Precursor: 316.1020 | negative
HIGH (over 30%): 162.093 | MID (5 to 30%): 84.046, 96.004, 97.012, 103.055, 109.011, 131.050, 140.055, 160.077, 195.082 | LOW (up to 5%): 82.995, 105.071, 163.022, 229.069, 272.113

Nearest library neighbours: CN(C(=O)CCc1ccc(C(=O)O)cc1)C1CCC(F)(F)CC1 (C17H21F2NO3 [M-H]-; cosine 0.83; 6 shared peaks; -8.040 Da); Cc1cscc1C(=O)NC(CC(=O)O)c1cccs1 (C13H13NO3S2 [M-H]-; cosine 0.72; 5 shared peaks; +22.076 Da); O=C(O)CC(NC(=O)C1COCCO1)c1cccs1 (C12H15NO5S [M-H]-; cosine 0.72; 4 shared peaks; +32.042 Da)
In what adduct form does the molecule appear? [M-H]-
Neutral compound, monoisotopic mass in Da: 317.1086
What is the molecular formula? C17H19NO3S
What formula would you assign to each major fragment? 162.093 C10H12NO-, 160.077 C10H10NO-, 140.055 C7H10NS-, 131.050 C9H7O-, 103.055 C8H7-, 97.012 C5H5S-, 96.004 C5H4S-, 84.046 C4H6NO-
Which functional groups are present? carboxylic acid; amide; benzene ring; thiophene
Suggested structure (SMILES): CN(CCc1cccs1)C(=O)CCc1ccc(C(=O)O)cc1
State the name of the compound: 4-(2-{methyl[2-(thiophen-2-yl)ethyl]carbamoyl}ethyl)benzoic acid
Instrument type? Bruker timsTOF Pro 2
CE: 40 eV
CCS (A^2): 177.6
